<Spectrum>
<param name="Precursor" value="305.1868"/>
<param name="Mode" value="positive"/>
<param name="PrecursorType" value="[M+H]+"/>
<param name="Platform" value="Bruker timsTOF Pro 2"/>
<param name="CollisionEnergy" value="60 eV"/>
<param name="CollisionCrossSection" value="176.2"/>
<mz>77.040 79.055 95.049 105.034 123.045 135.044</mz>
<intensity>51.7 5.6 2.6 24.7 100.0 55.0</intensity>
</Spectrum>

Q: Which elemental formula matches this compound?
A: C17H24N2O3
Q: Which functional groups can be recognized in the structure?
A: amide; tertiary amine; benzene ring; pyrrolidine
Q: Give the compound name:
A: N-{1-[(2,3,4,5-tetrahydro-1,6-benzodioxocin-8-yl)methyl]pyrrolidin-3-yl}acetamide
Q: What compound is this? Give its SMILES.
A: CC(=O)NC1CCN(Cc2ccc3c(c2)OCCCCO3)C1
